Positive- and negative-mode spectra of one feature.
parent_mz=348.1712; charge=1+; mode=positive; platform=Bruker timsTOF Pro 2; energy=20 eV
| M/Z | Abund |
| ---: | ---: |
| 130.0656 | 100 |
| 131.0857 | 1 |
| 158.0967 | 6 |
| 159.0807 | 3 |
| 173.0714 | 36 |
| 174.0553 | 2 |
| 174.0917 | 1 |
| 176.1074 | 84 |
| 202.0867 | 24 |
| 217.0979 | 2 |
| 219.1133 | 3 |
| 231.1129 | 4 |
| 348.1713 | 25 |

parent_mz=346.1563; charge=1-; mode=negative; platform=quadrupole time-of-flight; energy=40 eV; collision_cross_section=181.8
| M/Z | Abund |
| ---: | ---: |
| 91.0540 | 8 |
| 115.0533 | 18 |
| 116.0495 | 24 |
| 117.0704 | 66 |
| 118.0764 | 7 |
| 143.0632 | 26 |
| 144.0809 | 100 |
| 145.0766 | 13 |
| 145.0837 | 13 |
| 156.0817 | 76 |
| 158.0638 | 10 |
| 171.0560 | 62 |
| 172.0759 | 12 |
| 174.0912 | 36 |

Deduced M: 347.1639 from 348.1712 as [M+H]+; 347.1636 from 346.1563 as [M-H]-.
Elemental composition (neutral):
C21H21N3O2
Interpreted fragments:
from the [M-H]- precursor, 174.0912 C11H12NO-, 171.0560 C10H7N2O-, 156.0817 C11H10N-, 144.0809 C10H10N-, 117.0704 C9H9-
Structure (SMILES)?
O=C(NCc1cccc2cc[nH]c12)N1CCC2(C1)OCc1ccccc12
